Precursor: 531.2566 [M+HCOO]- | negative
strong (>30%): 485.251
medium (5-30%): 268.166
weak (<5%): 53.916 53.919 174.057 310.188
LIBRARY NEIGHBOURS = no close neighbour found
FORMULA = C24H34N6O5
NEUTRAL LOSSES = CH2O2 (formic acid from the adduct) to 485.251
SMILES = c1c(C)c2ccc(NC(=O)C(CCCN=C(N)N)NC(=O)C(CC(C)C)NC(C)=O)cc2oc1=O
NAME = Ac-Leu-Arg-AMC
INSTRUMENT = Orbitrap ID-X
COLLISION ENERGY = 20% (normalized)
